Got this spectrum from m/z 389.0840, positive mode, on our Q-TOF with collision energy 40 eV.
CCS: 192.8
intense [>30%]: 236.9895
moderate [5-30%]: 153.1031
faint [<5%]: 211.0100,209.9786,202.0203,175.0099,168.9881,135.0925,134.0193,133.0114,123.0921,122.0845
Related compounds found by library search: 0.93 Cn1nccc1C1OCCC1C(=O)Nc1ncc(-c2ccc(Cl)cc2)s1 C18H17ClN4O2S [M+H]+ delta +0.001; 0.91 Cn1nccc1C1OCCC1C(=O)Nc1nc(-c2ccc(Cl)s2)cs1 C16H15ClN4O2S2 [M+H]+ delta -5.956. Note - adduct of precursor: [M+H]+. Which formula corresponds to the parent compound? C18H17ClN4O2S. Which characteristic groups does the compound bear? amide, benzene ring, pyrazole, thiazole, aryl chloride. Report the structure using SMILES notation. Cn1nccc1C1OCCC1C(=O)Nc1nc(-c2ccc(Cl)cc2)cs1. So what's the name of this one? (2R,3R)-N-[4-(4-chlorophenyl)-1,3-thiazol-2-yl]-2-(1-methyl-1H-pyrazol-5-yl)oxolane-3-carboxamide.
